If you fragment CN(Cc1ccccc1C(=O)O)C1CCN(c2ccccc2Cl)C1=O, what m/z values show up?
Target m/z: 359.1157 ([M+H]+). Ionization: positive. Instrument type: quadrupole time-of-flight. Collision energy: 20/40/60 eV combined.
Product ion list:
341.1057|1000 C19H18ClN2O2+; 148.0768|997 C9H10NO+; 359.1162|562 C19H20ClN2O3+; 135.0451|482 C8H7O2+; 194.0378|366 C10H9ClNO+; 140.0271|196 C7H7ClN+; 119.0502|161 C8H7O+; 91.0553|144 C7H7+
